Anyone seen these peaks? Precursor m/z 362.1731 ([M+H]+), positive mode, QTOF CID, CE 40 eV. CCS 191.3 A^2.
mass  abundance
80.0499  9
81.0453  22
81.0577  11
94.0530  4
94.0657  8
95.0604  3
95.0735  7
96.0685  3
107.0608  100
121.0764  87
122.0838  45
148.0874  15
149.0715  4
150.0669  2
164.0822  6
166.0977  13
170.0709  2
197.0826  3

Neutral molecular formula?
C19H19N7O
Main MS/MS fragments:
148.0874 C8H10N3+; 122.0838 C7H10N2+; 121.0764 C7H9N2+; 107.0608 C6H7N2+; 81.0453 C4H5N2+
Identify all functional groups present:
amide; benzene ring; imidazole; pyrazole
Proposed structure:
c1cccc(-c2nn(C)c3[nH]nc(NC(=O)C4CC4c4cncn4C)c23)c1
